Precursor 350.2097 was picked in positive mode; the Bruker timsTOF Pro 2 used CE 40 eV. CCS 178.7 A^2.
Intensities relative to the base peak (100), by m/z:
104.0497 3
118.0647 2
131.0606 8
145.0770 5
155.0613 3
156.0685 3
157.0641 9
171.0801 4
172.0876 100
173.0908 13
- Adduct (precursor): [M+H]+
- Write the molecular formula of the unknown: C19H23N7
- Which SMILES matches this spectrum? C1CCN(c2cccnn2)CC1NCc1cn(C)nc1-c1ccncc1
